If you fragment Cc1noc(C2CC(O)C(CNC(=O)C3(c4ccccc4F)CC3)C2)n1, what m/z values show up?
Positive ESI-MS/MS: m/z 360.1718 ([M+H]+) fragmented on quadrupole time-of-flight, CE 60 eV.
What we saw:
| m/z | intensidade | atribuição |
| :--- | :--- | :--- |
| 135.061 | 849 | C9H8F+ |
| 133.046 | 505 | C9H6F+ |
| 115.055 | 999 |  |
| 109.046 | 492 | C7H6F+ |
| 89.039 | 22 |  |
| 79.055 | 53 |  |
| 77.038 | 30 | C6H5+ |
Ion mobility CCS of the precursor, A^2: 187.9
